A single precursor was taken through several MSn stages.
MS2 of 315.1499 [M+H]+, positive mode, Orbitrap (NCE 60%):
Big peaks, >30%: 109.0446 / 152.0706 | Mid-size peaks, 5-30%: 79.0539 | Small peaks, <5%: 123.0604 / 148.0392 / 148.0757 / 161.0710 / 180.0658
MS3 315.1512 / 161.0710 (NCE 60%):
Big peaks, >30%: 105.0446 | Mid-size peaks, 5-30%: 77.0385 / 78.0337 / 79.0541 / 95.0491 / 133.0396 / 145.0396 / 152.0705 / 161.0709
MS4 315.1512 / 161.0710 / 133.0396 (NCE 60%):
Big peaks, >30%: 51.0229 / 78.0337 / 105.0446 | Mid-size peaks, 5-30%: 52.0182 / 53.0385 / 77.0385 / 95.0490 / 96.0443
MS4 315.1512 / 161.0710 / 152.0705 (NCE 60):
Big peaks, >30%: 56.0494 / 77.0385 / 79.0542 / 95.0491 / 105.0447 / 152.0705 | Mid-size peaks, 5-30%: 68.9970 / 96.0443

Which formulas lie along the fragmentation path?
C18H20FN2O2+, minus C9H11FO gives C9H9N2O+, minus C2H4 gives C7H5N2O+
Identify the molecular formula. C18H19FN2O2. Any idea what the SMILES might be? CC(Cc1ccccc1F)NC(=O)c1cc2c(cn1)OCCC2.
